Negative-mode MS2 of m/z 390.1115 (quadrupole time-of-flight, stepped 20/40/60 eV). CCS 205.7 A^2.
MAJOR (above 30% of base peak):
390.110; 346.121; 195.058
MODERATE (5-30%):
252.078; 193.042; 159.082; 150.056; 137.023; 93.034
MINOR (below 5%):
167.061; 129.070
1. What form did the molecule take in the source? [M-H]-
2. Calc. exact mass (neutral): 391.1187
3. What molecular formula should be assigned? C20H22ClNO5
4. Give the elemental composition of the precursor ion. C20H21ClNO5-
5. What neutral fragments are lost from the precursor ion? CO2 (carbon dioxide) to 346.121
6. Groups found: carboxylic acid, amide, benzene ring, furan, aryl chloride
7. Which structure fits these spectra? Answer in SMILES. Cc1oc(CN(C)C(=O)C2(c3ccc(Cl)cc3)CCOCC2)cc1C(=O)O
